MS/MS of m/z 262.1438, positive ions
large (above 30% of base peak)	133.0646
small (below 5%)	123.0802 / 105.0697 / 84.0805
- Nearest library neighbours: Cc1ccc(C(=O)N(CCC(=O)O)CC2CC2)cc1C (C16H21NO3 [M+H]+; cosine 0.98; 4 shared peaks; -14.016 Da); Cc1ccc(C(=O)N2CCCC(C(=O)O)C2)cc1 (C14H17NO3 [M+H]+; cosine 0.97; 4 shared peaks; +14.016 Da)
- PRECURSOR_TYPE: [M+H]+
- Which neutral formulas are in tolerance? C15H19NO3 (+0.1 ppm), C13H21F2NS (+0.9 ppm), C8H19N7OS (-2.5 ppm), C12H20FNO4 (-4.3 ppm); 6 CHNOPSFCl formulas within 5 ppm
- Which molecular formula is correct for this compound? C15H19NO3
- Rings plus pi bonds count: 7
- What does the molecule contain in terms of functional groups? carboxylic acid, amide, benzene ring, piperidine
- Compound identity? 1-(3,5-DIMETHYLBENZOYL)PIPERIDINE-2-CARBOXYLIC ACID
- Structure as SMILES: Cc1cc(C)cc(C(=O)N2CCCCC2C(=O)O)c1
- Instrument: Orbitrap ID-X
- Energy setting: NCE 30
